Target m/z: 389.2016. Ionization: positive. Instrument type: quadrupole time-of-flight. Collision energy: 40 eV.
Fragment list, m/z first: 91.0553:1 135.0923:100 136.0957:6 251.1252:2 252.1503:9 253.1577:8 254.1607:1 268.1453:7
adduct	[M+H]+
formula	C20H28N4O2S
name	N,N-diethyl-1-({4H,5H,6H,7H-pyrazolo[1,5-a]pyridin-2-yl}methyl)-2,3-dihydro-1H-indole-5-sulfonamide
smiles	CCN(CC)S(=O)(=O)c1ccc2c(c1)CCN2Cc1cc2n(n1)CCCC2
